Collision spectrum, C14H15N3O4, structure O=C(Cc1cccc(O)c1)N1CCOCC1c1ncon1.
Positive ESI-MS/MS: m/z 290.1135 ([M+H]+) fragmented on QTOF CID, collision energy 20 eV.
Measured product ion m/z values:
156.0776 100 C6H10N3O2+
86.0604 45 C4H8NO+
107.0498 42 C7H7O+
290.1144 12 C14H16N3O4+
220.0979 6 C12H14NO3+
CCS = 164.9
